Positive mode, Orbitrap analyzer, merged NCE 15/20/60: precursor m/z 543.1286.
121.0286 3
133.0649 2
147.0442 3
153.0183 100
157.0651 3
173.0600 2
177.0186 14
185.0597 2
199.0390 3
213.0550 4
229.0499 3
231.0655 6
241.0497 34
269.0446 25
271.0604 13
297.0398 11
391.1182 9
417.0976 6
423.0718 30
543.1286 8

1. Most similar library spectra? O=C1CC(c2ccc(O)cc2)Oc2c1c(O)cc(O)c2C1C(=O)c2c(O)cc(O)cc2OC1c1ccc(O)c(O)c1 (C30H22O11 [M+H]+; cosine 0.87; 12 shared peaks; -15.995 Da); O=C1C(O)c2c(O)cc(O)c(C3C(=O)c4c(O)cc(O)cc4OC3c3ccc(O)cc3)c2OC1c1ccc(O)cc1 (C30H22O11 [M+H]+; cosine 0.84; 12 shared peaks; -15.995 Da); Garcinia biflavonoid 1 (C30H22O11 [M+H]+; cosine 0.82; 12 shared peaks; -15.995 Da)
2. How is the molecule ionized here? [M+H]+
3. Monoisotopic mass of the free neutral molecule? 542.1213
4. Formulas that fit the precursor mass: C30H22O10 (0.0 ppm), C21H24F2N6O5S2 (-0.8 ppm), C17H28Cl2N8O6S (-3.0 ppm), C26H30Cl2F2N2S2 (+3.3 ppm), C24H18ClF3N8O2 (+3.7 ppm); 347 CHNOPSFCl formulas within 5 ppm
5. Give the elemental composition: C30H22O10
6. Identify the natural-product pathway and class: Shikimates and Phenylpropanoids; Flavonoids; Flavanones
7. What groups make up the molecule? ketone; phenol; benzene ring
8. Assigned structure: O=C1CC(c2ccc(O)cc2)Oc2c1c(O)cc(O)c2C1C(=O)c2c(O)cc(O)cc2OC1c1ccc(O)cc1
